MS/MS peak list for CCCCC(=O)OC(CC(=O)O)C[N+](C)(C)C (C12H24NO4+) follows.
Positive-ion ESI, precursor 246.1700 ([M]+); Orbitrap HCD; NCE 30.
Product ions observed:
Major, 30-100%: 85.028 | Moderate, 5-30%: 60.081 | Minor, 0-5%: 187.097	246.171	144.102	85.065
